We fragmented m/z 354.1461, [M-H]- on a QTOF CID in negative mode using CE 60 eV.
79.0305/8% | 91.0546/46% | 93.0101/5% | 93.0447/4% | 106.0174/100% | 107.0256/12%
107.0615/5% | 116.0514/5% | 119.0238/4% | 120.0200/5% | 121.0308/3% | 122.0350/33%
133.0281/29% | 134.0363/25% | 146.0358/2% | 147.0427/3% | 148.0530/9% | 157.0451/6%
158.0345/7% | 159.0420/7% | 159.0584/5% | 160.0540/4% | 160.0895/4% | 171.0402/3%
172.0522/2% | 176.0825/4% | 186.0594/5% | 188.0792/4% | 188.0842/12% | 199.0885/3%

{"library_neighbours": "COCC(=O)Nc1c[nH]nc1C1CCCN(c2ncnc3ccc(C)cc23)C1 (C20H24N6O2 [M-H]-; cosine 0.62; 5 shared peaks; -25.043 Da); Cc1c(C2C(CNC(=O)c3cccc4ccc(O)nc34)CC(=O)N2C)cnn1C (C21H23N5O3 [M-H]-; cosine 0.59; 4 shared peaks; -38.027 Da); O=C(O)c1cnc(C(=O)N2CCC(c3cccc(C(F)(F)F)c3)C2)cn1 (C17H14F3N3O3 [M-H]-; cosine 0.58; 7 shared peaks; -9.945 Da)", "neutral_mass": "355.1532", "formula": "C19H21N3O4", "groups": "carboxylic acid; amide; benzene ring; piperidine", "smiles": "O=C(O)c1cnc(C(=O)N2CCC(OCCc3ccccc3)CC2)cn1", "name": "5-[4-(2-phenylethoxy)piperidine-1-carbonyl]pyrazine-2-carboxylic acid"}
